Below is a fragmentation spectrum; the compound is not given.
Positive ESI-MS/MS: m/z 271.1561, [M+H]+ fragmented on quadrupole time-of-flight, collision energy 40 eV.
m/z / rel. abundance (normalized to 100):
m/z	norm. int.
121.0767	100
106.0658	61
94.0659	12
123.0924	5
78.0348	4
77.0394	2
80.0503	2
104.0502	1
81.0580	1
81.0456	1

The [M+H]+ assignment implies a neutral mass of 271.1561 - 1.0073 = 270.1488 Da.
Formula: C15H18N4O, +2.8 ppm, RDBE 9 (one of 16 candidates at 10 ppm).
Given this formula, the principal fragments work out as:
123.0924 C7H11N2+, loss of C8H8N2O
121.0767 C7H9N2+, loss of C8H10N2O
106.0658 C7H8N+, loss of C8H11N3O
94.0659 C6H8N+, loss of C9H11N3O
78.0348 C5H4N+, loss of C10H15N3O
Fragments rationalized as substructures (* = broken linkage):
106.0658 *CCc1ccccn1
94.0659 *Cc1ccccn1
78.0348 *c1ccccn1
Record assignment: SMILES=O=C(NCCc1ccccn1)C1CCCc2[nH]ncc21; formula=C15H18N4O
